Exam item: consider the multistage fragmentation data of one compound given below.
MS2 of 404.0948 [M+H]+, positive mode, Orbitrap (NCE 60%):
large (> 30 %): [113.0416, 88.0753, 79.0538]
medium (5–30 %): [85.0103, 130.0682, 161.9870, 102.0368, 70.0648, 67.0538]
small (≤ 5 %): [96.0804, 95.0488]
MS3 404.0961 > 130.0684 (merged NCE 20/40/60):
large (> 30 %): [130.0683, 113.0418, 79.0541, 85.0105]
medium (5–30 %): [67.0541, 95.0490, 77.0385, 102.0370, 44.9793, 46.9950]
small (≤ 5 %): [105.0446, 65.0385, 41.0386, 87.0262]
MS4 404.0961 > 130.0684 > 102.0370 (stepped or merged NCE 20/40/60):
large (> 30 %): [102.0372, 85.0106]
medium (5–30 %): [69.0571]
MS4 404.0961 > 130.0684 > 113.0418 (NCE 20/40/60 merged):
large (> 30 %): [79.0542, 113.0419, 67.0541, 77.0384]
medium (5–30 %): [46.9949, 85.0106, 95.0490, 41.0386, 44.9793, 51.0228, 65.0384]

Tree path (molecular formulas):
C17H24Cl2N3O2S+ -(C11H12Cl2N2O2)-> C6H12NS+ -(C2H4)-> C4H8NS+
C17H24Cl2N3O2S+ -(C11H12Cl2N2O2)-> C6H12NS+ -(H3N)-> C6H9S+
Question: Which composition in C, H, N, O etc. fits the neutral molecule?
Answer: C17H23Cl2N3O2S
Question: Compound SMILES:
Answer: O=C(NCC1(N2CCOCC2)CCSCC1)Nc1ccc(Cl)c(Cl)c1
